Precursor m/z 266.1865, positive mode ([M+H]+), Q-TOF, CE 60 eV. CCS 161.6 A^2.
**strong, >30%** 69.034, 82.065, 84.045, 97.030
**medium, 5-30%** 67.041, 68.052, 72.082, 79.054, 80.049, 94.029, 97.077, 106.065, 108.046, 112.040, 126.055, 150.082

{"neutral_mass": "265.1790", "precursor_ion": "C14H24N3O2+", "fragments": "97.030 C5H5O2+; 82.065 C5H8N+; 69.034 C4H5O+", "formula": "C14H23N3O2", "rdbe": "5", "groups": "amide; nitrile", "smiles": "CCC(CC#N)NC(=O)C1(C(=O)N(C)C(C)C)CC1"}
